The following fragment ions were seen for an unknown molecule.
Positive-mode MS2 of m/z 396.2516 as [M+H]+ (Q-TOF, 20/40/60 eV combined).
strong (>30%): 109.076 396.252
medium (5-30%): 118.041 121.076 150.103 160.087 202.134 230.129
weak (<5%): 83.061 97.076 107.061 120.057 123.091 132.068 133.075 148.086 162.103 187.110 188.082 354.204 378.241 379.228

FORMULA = C21H29N7O
SMILES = C1C(N)C(c2nccn2C)CN1C(=O)c1cc(C(C)C)nc2c1cnn2C(C)C
